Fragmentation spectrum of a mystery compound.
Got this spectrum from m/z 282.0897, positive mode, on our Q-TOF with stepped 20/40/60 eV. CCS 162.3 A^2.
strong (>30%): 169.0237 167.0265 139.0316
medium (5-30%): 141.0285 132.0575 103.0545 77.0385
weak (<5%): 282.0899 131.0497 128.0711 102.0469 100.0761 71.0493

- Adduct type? [M+H]+
- Predicted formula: C14H16ClNO3
- What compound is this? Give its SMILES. O=C(NCc1cc(Cl)cc2c1OCC2)C1CCCO1
